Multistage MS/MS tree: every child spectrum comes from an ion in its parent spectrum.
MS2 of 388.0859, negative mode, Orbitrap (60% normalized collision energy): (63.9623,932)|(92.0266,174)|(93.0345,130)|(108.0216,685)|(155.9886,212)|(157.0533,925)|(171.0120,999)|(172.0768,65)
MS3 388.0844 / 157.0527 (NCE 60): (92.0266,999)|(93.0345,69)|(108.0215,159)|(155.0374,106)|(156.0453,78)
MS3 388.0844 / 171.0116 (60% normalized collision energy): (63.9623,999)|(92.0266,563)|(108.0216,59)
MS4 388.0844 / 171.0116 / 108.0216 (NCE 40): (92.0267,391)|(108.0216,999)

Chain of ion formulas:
C19H18NO6S-, minus C9H11O5S gives C10H7NO-
C19H18NO6S-, minus C12H11NO3 gives C7H7O3S-
{"adduct": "[M-H]-", "formula": "C19H19NO6S", "smiles": "COc1ccc(S(=O)(=O)n2cc(CCC(=O)O)c3cc(OC)ccc32)cc1", "name": "Indeglitazar"}
